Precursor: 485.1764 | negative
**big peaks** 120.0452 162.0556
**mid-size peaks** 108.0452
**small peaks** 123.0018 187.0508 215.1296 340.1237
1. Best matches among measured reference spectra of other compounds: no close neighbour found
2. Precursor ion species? [M-H]-
3. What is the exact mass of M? 486.1838
4. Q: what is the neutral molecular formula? C26H26N6O2S
5. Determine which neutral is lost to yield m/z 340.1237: C9H7NO
6. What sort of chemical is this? Piperazines
7. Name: Olmutinib
8. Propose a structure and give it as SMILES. C=CC(=O)Nc1cccc(Oc2nc(Nc3ccc(N4CCN(C)CC4)cc3)nc3ccsc23)c1
9. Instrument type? Orbitrap ID-X
10. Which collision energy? 45% (normalized)
